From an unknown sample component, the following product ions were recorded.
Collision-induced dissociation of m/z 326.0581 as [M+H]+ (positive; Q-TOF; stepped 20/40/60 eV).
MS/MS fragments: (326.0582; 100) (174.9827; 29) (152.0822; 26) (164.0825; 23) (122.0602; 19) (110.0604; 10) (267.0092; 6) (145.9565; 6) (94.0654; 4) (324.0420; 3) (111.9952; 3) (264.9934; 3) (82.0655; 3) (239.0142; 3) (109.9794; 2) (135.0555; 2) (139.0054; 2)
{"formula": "C13H13Cl2N5O", "smiles": "Nc1nc(O)cc(C2CCN(c3ncc(Cl)cc3Cl)C2)n1", "name": "2-amino-6-[1-(3,5-dichloropyridin-2-yl)pyrrolidin-3-yl]pyrimidin-4-ol"}
